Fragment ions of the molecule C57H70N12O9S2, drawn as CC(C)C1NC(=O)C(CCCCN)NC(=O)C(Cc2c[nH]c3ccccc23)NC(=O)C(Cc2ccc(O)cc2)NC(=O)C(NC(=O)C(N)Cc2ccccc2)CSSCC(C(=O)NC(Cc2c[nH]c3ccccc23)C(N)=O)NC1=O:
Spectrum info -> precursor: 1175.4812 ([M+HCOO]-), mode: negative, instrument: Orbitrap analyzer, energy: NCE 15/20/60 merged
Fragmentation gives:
(73.040 682)|(99.020 1000)|(111.020 470)|(113.035 456)|(119.050 831)|(125.035 715)|(130.062 423)|(142.063 372)|(208.145 554)|(243.182 372)|(269.160 434)|(1129.471 504) (C57H69N12O9S2-)
